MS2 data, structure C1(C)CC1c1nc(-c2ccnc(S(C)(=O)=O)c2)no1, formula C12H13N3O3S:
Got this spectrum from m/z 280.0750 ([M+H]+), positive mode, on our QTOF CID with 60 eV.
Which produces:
137.035:58
121.040:16 <C6H5N2O+>
120.032:32
119.024:100
103.029:19 <C6H3N2+>
91.029:9 <C5H3N2+>
83.050:29
76.019:9 <C5H2N+>
Collision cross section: 165.6
